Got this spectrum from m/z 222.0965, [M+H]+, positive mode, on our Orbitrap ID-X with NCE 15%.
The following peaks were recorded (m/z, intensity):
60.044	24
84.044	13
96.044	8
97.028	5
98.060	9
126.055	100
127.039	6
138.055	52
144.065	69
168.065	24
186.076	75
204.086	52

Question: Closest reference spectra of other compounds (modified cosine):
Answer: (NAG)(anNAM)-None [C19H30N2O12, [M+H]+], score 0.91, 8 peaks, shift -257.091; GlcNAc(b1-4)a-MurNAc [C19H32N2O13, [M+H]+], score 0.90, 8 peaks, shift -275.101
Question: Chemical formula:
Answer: C8H15NO6
Question: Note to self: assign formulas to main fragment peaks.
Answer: 204.086 C8H14NO5+, 186.076 C8H12NO4+, 144.065 C6H10NO3+, 138.055 C7H8NO2+, 126.055 C6H8NO2+
Question: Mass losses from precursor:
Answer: H2O (water) to 204.086; H4O2 (two waters) to 186.076
Question: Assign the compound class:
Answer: Organooxygen compounds
Question: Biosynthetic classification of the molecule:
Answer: Carbohydrates > Aminosugars and aminoglycosides
Question: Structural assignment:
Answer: CC(=O)NC(C=O)C(O)C(O)C(O)CO
